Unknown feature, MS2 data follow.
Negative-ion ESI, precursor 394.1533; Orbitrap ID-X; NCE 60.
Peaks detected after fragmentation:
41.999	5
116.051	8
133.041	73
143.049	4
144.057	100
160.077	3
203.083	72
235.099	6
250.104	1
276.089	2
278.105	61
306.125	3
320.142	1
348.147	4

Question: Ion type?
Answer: [M+HCOO]-
Question: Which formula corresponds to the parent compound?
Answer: C19H19N5O2
Question: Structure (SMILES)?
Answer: CC(C)C(=O)Nc1cccc(NC(=O)c2cccc(-c3ncn[nH]3)c2)c1
